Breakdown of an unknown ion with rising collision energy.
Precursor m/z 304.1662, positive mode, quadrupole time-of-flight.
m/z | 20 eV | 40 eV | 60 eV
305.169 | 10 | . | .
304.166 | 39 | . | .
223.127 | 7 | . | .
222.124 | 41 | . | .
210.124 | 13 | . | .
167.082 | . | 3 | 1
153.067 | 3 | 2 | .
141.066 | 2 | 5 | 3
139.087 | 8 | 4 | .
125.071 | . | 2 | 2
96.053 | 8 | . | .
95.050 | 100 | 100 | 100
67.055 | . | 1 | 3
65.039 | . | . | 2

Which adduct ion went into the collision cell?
[M+H]+
Formula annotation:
C16H21N3O3
Can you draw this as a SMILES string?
Cc1ccc(CN(Cc2cc(=O)n(C)c(=O)n2C)C2CC2)o1
